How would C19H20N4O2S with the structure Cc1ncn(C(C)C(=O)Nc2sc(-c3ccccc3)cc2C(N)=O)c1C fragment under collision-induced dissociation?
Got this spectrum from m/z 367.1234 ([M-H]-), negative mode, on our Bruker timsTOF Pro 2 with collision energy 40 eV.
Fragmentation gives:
95.061 (13), 166.099 (6), 173.031 (6), 174.038 (100), 183.056 (77), 190.034 (3), 200.018 (52), 217.045 (8), 324.116 (7), 334.089 (11), 349.112 (16), 367.120 (4)
